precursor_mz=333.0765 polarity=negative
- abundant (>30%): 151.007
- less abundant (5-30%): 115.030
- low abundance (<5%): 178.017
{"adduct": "[M-H]-", "neutral_mass": "334.0833", "formula": "C15H15ClN4O3", "smiles": "C1CC1(CNC(=O)c1cc(Cl)ccc1-n1cncn1)C(=O)OC", "instrument": "Bruker timsTOF Pro 2", "collision_energy": "stepped 20/40/60 eV", "ccs": "178.6"}
